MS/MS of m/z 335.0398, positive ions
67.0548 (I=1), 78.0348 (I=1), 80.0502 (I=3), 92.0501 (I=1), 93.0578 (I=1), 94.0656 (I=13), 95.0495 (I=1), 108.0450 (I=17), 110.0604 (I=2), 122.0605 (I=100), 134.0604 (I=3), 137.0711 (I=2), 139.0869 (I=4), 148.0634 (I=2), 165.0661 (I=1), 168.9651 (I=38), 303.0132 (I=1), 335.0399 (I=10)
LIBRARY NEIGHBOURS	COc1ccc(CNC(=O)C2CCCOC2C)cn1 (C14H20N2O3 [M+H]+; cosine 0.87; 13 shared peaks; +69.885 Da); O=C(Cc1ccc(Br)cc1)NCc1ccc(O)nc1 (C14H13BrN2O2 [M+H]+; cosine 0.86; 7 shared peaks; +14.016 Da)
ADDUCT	[M+H]+
FORMULA	C15H15BrN2O2
PRECURSOR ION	C15H16BrN2O2+
SMILES	COc1ccc(CNC(=O)Cc2ccccc2Br)cn1
NAME	2-(2-bromophenyl)-N-[(6-methoxypyridin-3-yl)methyl]acetamide
INSTRUMENT	Bruker timsTOF Pro 2
COLLISION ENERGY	40 eV
CCS	167.2
